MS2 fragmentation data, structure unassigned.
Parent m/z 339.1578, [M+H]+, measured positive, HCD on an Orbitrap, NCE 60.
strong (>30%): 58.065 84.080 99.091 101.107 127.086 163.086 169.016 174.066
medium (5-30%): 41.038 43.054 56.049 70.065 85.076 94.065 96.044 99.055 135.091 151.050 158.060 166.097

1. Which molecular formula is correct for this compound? C16H23ClN4O2
2. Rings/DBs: 7
3. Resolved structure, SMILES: c1ncc(Cl)c(C)c1NC(=O)N1CCCN(C(=O)C(C)C)CC1
